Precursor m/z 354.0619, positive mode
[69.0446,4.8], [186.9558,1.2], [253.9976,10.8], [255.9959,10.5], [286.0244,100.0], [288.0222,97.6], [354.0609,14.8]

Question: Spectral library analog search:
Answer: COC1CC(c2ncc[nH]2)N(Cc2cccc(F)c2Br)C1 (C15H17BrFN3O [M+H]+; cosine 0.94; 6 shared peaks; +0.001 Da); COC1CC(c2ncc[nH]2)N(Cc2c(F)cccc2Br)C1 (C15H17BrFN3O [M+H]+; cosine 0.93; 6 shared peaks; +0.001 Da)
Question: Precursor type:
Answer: [M+H]+
Question: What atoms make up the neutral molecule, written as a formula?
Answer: C15H17BrFN3O
Question: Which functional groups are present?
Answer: methoxy, tertiary amine, benzene ring, pyrrolidine, imidazole, aryl fluoride, aryl bromide
Question: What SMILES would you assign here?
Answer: COC1CC(c2ncc[nH]2)N(Cc2cccc(Br)c2F)C1
Question: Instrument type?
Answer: Bruker timsTOF Pro 2
Question: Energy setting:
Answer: 20 eV
Question: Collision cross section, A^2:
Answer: 167.6
